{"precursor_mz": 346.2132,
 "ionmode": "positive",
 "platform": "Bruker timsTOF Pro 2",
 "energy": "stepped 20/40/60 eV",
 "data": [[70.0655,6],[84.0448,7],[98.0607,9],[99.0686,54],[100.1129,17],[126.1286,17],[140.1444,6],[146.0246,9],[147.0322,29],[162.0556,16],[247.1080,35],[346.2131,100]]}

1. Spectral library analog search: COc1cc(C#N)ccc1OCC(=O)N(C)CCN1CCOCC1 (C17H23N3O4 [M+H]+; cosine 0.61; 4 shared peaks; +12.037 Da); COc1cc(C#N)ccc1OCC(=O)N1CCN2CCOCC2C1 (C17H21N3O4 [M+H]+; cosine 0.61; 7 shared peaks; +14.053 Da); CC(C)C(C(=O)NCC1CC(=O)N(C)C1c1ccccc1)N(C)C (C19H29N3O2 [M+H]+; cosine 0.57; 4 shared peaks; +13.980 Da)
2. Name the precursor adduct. [M+H]+
3. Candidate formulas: C19H27N3O3 (+2.0 ppm), C14H27F4N3O2 (+5.7 ppm), C17H26F3N3O (+9.1 ppm); 27 CHNOPSFCl formulas within 10 ppm
4. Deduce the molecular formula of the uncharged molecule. C19H27N3O3
5. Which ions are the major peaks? 247.1080 C13H15N2O3+; 147.0322 C8H5NO2+; 99.0686 C5H9NO+
6. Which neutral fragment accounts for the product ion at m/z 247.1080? C6H13N
7. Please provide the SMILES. c1(OC)cc(C#N)ccc1OCC(=O)NCC(C)N1CCC(C)CC1
8. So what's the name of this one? 2-(4-cyano-2-methoxyphenoxy)-N-[2-(4-methylpiperidin-1-yl)propyl]acetamide
